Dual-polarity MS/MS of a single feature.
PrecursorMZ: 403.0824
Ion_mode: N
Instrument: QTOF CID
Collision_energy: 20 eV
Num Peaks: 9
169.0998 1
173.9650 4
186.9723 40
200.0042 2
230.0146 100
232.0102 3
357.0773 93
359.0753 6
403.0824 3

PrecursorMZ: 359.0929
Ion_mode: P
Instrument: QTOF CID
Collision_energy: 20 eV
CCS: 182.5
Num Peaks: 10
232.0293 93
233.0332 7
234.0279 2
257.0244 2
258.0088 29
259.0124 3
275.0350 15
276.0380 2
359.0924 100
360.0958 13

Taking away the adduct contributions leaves 358.0842 from 403.0824 as [M+HCOO]-; 358.0856 from 359.0929 as [M+H]+.
formula: C16H20Cl2N2O3
fragments: from the [M+HCOO]- precursor, 357.0773 C16H19Cl2N2O3-, 230.0146 C10H10Cl2NO-, 186.9723 C8H5Cl2O-, 173.9650 C7H4Cl2O-
smiles: O=C(NC1CCOCC1)N1CCOC(c2ccc(Cl)c(Cl)c2)C1
